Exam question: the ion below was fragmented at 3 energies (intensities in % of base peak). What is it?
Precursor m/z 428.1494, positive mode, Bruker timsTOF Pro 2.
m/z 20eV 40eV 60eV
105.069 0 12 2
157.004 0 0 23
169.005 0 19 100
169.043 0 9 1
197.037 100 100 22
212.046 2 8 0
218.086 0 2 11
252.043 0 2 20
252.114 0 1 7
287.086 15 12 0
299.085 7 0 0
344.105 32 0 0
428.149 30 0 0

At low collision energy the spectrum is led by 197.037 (C10H10ClO2+); at high energy, 169.005 (C8H6ClO2+) takes over.
1. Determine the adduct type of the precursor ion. [M+H]+
2. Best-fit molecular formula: C21H22ClN5O3
3. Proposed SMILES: Cc1nnnn1C(Cc1ccccc1)C(=O)NCc1cc(Cl)c2c(c1)OCCCO2
